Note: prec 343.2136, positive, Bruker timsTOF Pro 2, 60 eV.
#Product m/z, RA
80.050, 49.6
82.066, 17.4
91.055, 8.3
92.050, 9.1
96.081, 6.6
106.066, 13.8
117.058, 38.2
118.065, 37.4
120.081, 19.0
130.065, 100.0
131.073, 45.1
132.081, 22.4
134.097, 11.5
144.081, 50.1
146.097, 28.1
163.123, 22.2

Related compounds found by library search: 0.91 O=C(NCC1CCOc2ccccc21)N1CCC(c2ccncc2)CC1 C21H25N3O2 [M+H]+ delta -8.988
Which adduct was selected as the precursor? [M+H]+
Formulas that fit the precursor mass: C19H26N4O2 (+2.2 ppm), C18H31ClN2O2 (-3.2 ppm), C16H30ClF3N2 (+4.0 ppm), C13H28F2N4O4 (-4.5 ppm); 33 CHNOPSFCl formulas within 10 ppm
What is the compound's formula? C19H26N4O2
Key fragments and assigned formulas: 146.097 C10H12N+; 144.081 C10H10N+; 132.081 C9H10N+; 131.073 C9H9N+; 130.065 C9H8N+; 118.065 C8H8N+; 117.058 C8H7N+; 80.050 C5H6N+
Which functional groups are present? urea; pyridine; piperidine
Predicted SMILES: Cc1noc(C)c1C(C)CNC(=O)N1CCC(c2ccncc2)CC1
Identity: N-[2-(3,5-dimethyl-1,2-oxazol-4-yl)propyl]-4-(pyridin-4-yl)piperidine-1-carboxamide
